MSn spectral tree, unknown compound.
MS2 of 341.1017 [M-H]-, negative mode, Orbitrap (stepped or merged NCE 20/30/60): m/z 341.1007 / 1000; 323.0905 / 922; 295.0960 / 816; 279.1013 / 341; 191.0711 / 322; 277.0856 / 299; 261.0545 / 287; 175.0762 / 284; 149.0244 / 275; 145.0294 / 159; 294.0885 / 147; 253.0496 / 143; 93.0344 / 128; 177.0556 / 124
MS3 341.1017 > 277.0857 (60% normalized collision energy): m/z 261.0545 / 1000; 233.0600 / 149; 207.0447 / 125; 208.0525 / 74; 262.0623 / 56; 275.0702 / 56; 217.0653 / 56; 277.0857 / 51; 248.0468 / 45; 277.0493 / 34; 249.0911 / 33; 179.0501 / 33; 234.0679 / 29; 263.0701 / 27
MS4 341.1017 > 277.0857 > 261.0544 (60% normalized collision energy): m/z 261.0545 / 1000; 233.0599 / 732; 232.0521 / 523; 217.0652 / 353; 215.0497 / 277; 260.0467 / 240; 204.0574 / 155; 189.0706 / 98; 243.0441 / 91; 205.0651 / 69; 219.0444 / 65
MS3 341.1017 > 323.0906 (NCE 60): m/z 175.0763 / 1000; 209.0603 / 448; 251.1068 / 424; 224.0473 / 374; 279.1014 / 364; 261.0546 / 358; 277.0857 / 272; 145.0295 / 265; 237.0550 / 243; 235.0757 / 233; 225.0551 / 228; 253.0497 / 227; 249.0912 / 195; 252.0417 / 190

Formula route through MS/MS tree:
C19H17O6- -(CH4O3)-> C18H13O3- -(CH4)-> C17H9O3-
C19H17O6- -(H2O)-> C19H15O5-
Question: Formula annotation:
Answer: C19H18O6
Question: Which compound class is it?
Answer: Tetralins
Question: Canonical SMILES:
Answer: CC1CC(=O)C2=C(C1)C1OC1C1(O)C2C(=O)c2cccc(O)c2C1O
